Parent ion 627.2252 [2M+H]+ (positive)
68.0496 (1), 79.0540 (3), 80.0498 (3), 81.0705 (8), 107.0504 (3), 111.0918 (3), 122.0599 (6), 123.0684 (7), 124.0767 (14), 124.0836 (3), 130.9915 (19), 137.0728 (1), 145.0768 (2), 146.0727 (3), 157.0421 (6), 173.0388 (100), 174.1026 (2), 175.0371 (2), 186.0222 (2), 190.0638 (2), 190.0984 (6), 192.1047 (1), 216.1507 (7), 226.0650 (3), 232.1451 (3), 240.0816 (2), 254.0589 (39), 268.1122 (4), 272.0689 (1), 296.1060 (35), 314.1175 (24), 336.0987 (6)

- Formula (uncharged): C13H19N3O4S
- Assign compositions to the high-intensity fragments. 296.1060 C13H18N3O3S+; 254.0589 C10H12N3O3S+; 157.0421 C6H9N2OS+; 130.9915 C3H3N2O2S+; 124.0767 C7H10NO+; 122.0599 C7H8NO+; 107.0504 C7H7O+; 81.0705 C6H9+
- Substructures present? carboxylic acid, sulfonamide, pyrrolidine, pyrazole
- SMILES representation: C12CCC(CC1C(=O)O)N2S(=O)(=O)c1cnn(C(C)C)c1
- Name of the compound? 7-{[1-(propan-2-yl)-1H-pyrazol-4-yl]sulfonyl}-7-azabicyclo[2.2.1]heptane-2-carboxylic acid
- Instrument: Bruker timsTOF Pro 2
- Energy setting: 60 eV
- CCS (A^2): 240.3
